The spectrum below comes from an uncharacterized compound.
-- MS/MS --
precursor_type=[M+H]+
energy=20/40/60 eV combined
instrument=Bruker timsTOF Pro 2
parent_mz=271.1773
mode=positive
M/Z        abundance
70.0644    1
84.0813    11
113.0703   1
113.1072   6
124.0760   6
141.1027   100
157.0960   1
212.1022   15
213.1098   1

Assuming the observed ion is [M+H]+, M is 271.1773 - 1.0073 = 270.1700 Da.
Formula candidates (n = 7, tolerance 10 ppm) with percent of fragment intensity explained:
C12H22N4O3 +3.1 ppm, 100%
C10H24F2N4S +3.9 ppm, 24%
C10H19FN8 -6.1 ppm, 89%
Peak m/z 212.1022 is consistent with C9H14N3O3+, a subformula of C12H22N4O3 but not of C10H19FN8.
Given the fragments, C12H22N4O3 is the most plausible formula (+3.1 ppm; RDBE 4).
Identify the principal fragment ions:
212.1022 C9H14N3O3+, loss of C3H9N
141.1027 C7H13N2O+, loss of C5H10N2O2
124.0760 C7H10NO+, loss of C5H13N3O2
113.1072 C6H13N2+, loss of C6H10N2O3
84.0813 C5H10N+, loss of C7H13N3O3
Hit: 1-{2-[methyl(2-oxopyrrolidin-3-yl)amino]propanoyl}-3-(propan-2-yl)urea, C12H22N4O3, CN(C(C)C(=O)NC(=O)NC(C)C)C1CCNC1=O
